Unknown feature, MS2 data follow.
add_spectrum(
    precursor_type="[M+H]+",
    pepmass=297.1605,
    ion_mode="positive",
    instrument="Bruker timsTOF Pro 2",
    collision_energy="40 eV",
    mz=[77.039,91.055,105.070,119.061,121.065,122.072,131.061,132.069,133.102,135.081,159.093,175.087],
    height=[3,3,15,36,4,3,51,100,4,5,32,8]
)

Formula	C18H20N2O2
Smiles	Cc1ccc(C)c(OCC(O)Cn2cnc3ccccc32)c1
